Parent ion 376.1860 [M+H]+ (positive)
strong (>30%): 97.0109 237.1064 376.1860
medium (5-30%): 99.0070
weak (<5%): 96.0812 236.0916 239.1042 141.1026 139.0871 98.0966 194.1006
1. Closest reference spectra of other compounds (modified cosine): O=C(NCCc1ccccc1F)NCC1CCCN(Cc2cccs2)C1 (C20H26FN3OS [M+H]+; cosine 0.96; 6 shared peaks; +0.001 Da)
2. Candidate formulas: C16H29ClF3NO3 (-0.2 ppm), C20H26FN3OS (+1.8 ppm), C12H22FN9O4 (+2.3 ppm), C10H27F2N9S2 (-3.1 ppm); 71 CHNOPSFCl formulas within 10 ppm
3. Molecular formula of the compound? C20H26FN3OS
4. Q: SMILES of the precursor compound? O=C(NCCc1ccccc1F)NCC1CCN(Cc2cccs2)CC1
5. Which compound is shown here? 3-[2-(2-fluorophenyl)ethyl]-1-({1-[(thiophen-2-yl)methyl]piperidin-4-yl}methyl)urea
6. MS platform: Bruker timsTOF Pro 2
7. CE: 20/40/60 eV combined
8. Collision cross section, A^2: 185.9
